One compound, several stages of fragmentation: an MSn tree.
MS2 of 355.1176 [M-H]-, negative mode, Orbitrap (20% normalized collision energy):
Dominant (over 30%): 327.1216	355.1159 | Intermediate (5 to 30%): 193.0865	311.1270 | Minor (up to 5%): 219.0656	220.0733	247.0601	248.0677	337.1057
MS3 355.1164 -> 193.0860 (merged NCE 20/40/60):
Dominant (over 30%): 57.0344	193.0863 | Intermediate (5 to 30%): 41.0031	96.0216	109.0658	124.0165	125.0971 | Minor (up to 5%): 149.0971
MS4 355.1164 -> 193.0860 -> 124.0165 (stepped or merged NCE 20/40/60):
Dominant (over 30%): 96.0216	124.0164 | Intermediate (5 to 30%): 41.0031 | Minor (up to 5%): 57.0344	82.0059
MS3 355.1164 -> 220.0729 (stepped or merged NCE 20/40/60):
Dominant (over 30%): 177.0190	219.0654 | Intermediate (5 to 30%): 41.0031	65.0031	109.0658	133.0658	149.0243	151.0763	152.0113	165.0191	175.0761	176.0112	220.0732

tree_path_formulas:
C20H19O6- -(C9H6O3)-> C11H13O3- -(C5H9)-> C6H4O3-
C20H19O6- -(C8H7O2)-> C12H12O4-
Identify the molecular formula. C20H20O6. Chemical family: Flavans. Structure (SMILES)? CC(C)=CCc1c(O)cc(O)c2c1OC(c1ccc(O)cc1)C(O)C2=O. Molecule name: (2S,3S)-3,5,7-Trihydroxy-2-(4-hydroxyphenyl)-8-(3-methylbut-2-enyl)-2,3-dihydrochromen-4-one.
